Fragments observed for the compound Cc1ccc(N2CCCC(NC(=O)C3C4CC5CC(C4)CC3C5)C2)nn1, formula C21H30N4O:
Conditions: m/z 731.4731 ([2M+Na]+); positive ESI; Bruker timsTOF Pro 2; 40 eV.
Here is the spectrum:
strong (>30%): 377.2322
medium (5-30%): 147.0572 233.1384
weak (<5%): 319.1923
Ion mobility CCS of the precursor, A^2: 259.1
